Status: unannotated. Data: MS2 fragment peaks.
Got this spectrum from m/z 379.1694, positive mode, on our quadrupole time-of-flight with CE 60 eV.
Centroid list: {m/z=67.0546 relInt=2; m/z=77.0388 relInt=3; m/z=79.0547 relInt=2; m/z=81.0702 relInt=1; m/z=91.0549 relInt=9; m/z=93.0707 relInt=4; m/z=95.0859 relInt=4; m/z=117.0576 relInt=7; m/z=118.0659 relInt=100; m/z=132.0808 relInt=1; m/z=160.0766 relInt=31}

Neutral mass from [M+H]+: 379.1694 - 1.0073 = 378.1621 Da.
Elemental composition C19H26N2O4S (+2.1 ppm, RDBE 8), picked from 94 formulas within 10 ppm.
Here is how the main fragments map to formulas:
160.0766 C10H10NO+, loss of C9H17NO3S
118.0659 C8H8N+, loss of C11H19NO4S
117.0576 C8H7N+, loss of C11H20NO4S
95.0859 C7H11+, loss of C12H16N2O4S
93.0707 C7H9+, loss of C12H18N2O4S
91.0549 C7H7+, loss of C12H20N2O4S; benzyl/tropylium
77.0388 C6H5+, loss of C13H22N2O4S; phenyl
With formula C19H26N2O4S, the structure that explains the spectrum is CC(=O)N1CCc2ccc(S(=O)(=O)N3CCC4(CCOCC4)C3C)cc21.
